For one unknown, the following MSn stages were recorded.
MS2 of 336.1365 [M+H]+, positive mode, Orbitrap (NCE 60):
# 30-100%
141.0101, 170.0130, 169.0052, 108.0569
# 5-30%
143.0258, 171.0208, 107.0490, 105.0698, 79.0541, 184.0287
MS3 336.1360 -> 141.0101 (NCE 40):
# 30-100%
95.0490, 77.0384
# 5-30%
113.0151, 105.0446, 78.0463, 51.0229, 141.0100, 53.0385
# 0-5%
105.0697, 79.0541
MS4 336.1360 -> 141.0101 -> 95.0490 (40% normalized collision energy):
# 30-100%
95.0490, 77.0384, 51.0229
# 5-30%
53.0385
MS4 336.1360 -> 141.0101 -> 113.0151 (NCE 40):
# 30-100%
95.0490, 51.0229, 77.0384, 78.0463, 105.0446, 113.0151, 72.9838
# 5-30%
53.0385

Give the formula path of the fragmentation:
C18H23ClNO3+ -(C11H17NO2)-> C7H6ClO+ -(CO)-> C6H6Cl+
FORMULA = C18H22ClNO3
SMILES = CCOc1c(CNCC(O)c2ccccc2)cc(Cl)cc1OC
